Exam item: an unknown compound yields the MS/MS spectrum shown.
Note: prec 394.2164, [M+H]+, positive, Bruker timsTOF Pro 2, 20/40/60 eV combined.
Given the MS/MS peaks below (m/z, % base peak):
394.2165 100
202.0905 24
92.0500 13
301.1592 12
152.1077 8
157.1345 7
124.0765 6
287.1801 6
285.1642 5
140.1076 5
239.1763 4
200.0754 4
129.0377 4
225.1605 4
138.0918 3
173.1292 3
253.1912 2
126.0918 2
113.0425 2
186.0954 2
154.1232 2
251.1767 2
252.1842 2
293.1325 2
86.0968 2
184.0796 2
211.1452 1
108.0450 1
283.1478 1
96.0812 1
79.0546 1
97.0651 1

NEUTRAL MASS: 393.2086
FORMULA: C20H31N3O3S
RDBE: 7
GROUPS: amide, tertiary amine, benzene ring, morpholine
SMILES: O1CCN(CC(=O)NCC(C)C)CC12CCS(=O)(=Nc1ccccc1)CC2
